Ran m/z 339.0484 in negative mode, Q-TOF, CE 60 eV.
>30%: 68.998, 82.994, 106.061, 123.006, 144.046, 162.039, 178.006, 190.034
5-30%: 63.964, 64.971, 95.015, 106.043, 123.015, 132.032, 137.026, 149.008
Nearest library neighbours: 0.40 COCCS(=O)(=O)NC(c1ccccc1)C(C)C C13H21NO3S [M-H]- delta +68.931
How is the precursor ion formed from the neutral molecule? [M-H]-
Calc. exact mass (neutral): 340.0551
Formula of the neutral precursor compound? C14H16N2O4S2
Fragment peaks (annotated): 190.034 C10H8NOS-, 162.039 C9H8NS-, 82.994 C4H3S-
Index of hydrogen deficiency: 8
Candidate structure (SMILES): CNS(=O)(=O)c1cc(C(=O)N(Cc2ccsc2)C2CC2)co1
